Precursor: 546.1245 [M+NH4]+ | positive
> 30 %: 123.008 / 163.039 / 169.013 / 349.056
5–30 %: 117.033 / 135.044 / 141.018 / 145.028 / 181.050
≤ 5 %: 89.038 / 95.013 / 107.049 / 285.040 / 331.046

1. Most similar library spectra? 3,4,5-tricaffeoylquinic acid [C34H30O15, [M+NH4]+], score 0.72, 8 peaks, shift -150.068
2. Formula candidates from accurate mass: C25H20O13 (+0.5 ppm), C15H24Cl2FN10O2PS (+0.7 ppm), C28H13FN8OS (-2.0 ppm), C24H16ClF3N6O3 (-3.4 ppm), C21H19ClF6N2O5 (+3.8 ppm); 340 CHNOPSFCl formulas within 5 ppm
3. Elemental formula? C25H20O13
4. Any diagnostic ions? 163.039 = caffeoyl acylium
5. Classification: Tetracarboxylic acids and derivatives
6. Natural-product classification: Shikimates and Phenylpropanoids > Phenylpropanoids (C6-C3)
7. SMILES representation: O=C(C=Cc1ccc(O)c(O)c1)OC1C=C(C(=O)O)OC(C(=O)O)C1OC(=O)C=Cc1ccc(O)c(O)c1
8. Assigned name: (2S,3R,4R)-3,4-bis[[(E)-3-(3,4-dihydroxyphenyl)prop-2-enoyl]oxy]-3,4-dihydro-2H-pyran-2,6-dicarboxylic acid
9. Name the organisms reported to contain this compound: Ipomoea batatas
10. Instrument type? Orbitrap ID-X
11. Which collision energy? NCE 15/20/60 merged
